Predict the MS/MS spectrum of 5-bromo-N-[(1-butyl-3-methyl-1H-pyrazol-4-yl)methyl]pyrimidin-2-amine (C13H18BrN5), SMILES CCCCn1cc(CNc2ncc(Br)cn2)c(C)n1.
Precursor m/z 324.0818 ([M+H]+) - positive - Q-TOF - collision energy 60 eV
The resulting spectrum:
66.035/3 <C4H4N+>
68.050/8
80.038/9 <C4H4N2+>
83.061/29 <C4H7N2+>
95.061/100 <C5H7N2+>
104.934/3
105.929/5
107.049/38 <C5H5N3+>
109.077/9 <C6H9N2+>
129.929/4
146.956/5
156.940/36 <C4H2BrN2+>
158.956/21 <C4H4BrN2+>
173.967/42 <C4H5BrN3+>
185.967/67 <C5H5BrN3+>
